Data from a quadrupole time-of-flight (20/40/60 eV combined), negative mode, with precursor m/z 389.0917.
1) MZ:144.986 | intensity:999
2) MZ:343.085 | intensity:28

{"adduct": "[M+HCOO]-", "formula": "C15H18ClFN2O4", "precursor_ion": "C16H19ClFN2O6-", "groups": "amide, methoxy, benzene ring, pyrrolidine, aryl fluoride, aryl chloride", "smiles": "COCC1(C(N)=O)CCCN1C(=O)COc1ccc(F)c(Cl)c1"}
